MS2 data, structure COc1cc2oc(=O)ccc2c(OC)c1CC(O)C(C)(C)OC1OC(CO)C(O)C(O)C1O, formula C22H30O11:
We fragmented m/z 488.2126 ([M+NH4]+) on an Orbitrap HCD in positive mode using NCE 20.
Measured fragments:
large: [219.066	291.123	309.134]
small: [273.113]
